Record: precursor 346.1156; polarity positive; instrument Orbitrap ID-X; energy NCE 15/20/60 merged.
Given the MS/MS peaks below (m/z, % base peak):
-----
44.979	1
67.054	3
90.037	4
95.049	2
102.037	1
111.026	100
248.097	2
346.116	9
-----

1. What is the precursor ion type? [M+H]+
2. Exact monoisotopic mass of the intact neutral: 345.1082
3. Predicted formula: C16H19N5S2
4. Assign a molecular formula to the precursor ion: C16H20N5S2+
5. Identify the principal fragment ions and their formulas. 111.026 C6H7S+; 90.037 C3H8NS+
6. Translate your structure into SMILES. n1nc(SCCCNCc2sccc2C)n(-c2ccccc2)n1
